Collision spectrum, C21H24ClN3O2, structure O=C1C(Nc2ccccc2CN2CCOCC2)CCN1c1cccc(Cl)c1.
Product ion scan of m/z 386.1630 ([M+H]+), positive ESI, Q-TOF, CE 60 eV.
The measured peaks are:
{91.0545, 28} "C7H7+"; {105.0706, 15}; {115.0548, 28} "C9H7+"; {117.0578, 76} "C8H7N+"; {130.0658, 19} "C9H8N+"; {131.0733, 15} "C9H9N+"; {132.0813, 100} "C9H10N+"; {140.0268, 20} "C7H7ClN+"; {144.0814, 43} "C10H10N+"; {154.0425, 8} "C8H9ClN+"; {157.0526, 6}; {192.0214, 9} "C10H7ClNO+"
